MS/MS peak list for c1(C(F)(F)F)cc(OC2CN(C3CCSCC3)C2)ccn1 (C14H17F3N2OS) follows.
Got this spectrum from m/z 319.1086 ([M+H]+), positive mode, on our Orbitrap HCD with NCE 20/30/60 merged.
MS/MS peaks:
strong (>30%): 58.9947 [C2H3S+] 67.0539 [C5H7+] 101.0417 [C5H9S+] 156.0841 [C8H14NS+] 319.1088 [C14H18F3N2OS+]
medium (5-30%): 56.0493 [C3H6N+] 96.0806 [C6H10N+] 99.0261 [C5H7S+]
